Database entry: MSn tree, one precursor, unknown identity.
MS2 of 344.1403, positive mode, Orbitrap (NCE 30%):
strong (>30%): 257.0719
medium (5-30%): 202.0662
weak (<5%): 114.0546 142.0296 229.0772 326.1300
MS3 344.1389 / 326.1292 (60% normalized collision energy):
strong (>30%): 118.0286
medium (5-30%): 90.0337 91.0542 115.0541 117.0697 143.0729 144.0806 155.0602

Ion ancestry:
C18H19FN3O3+, minus H2O gives C18H17FN3O2+
1. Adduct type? [M+H]+
2. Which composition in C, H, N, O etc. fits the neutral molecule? C18H18FN3O3
3. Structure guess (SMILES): Cc1ccc(NC(=O)c2ccc(F)cn2)cc1C(=O)N1CCOCC1
